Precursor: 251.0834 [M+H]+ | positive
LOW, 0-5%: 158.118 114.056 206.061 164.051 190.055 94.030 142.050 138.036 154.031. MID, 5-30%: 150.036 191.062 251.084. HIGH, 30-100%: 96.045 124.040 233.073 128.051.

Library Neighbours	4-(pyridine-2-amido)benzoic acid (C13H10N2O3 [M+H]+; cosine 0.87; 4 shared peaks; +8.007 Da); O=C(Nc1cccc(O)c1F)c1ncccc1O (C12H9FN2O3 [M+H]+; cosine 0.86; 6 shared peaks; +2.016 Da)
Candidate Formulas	C12H11FN2O3 (+3.0 ppm), C12H14N2O2S (-5.9 ppm), C7H12ClFN6O (+6.4 ppm), C6H12FN6O2P (+7.1 ppm); 22 CHNOPSFCl formulas within 10 ppm
Formula	C12H11FN2O3
Precursor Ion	C12H12FN2O3+
Rdbe	8
Smiles	c1cc(O)c(NC(=O)Cc2cc(C)on2)cc1F
Instrument	Bruker timsTOF Pro 2
Collision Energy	20 eV
Ccs	155.1
